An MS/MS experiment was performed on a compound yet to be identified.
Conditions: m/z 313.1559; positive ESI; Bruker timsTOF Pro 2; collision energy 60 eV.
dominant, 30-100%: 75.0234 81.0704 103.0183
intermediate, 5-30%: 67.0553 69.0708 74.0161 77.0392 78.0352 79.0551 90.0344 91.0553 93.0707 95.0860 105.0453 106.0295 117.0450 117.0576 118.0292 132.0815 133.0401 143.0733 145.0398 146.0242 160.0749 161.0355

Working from [M+H]+: M = 313.1559 - 1.0073 = 312.1486 Da.
For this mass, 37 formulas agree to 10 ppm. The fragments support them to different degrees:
C18H20N2O3 +3.9 ppm, 97%
C12H21N6O2P +7.2 ppm, 100%
C11H17FN8O2 +8.9 ppm, 100%
Result: C18H20N2O3 (+3.9 ppm, RDBE 10). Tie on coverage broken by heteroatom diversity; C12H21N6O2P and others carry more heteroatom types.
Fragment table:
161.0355 C8H5N2O2+, loss of C10H16O
133.0401 C7H5N2O+, loss of C11H16O2
118.0292 C7H4NO+, loss of C11H17NO2
117.0576 C8H7N+, loss of C10H14NO3
103.0183 C7H3O+, loss of C11H18N2O2
90.0344 C6H4N+, loss of C12H17NO3
81.0704 C6H9+, loss of C12H12N2O3
79.0551 C6H7+, loss of C12H14N2O3
75.0234 C6H3+, loss of C12H18N2O3
Likely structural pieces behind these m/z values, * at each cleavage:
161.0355 *Nc1ccc2c(c1)C(=O)NC2=O
Hence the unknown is CC(C)=CC1C(C(=O)Nc2ccc3c(c2)C(=O)NC3=O)C1(C)C, corresponding to C18H20N2O3.
